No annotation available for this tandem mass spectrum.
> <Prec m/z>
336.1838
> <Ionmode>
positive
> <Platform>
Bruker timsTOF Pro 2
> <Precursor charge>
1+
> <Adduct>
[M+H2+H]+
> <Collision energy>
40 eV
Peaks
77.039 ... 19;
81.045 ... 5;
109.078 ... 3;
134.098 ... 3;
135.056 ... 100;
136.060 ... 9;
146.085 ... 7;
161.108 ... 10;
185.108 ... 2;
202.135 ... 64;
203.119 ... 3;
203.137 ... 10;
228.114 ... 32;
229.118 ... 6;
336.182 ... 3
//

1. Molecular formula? C16H23N5OS
2. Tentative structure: CCc1cnc(N2CCN(c3cc(C)nc(COC)n3)CC2)s1
